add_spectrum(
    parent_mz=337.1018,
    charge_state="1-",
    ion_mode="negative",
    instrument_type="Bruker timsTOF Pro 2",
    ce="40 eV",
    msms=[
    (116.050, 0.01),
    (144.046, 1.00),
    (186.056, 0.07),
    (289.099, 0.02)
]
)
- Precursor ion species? [M-H]-
- Formula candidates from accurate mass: C19H18N2O2S (+0.5 ppm), C15H21ClF2O4 (-1.7 ppm), C15H14N8S (+8.5 ppm); 79 CHNOPSFCl formulas within 10 ppm
- What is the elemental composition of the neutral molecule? C19H18N2O2S
- Can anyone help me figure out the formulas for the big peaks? 186.056 C11H8NO2-; 144.046 C9H6NO-
- In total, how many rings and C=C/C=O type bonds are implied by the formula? 12
- Structure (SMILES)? CSCC(NC(=O)c1cc2ccccc2c(=O)[nH]1)c1ccccc1
